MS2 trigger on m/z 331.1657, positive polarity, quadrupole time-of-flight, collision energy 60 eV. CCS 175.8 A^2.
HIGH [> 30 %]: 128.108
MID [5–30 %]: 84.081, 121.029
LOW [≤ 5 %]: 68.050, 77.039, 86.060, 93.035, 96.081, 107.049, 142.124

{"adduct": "[M+H]+", "neutral_mass": "330.1580", "formula": "C18H22N2O4", "rdbe": "9", "smiles": "CC(C)(CNC(=O)c1coc2ccccc2c1=O)N1CCOCC1"}
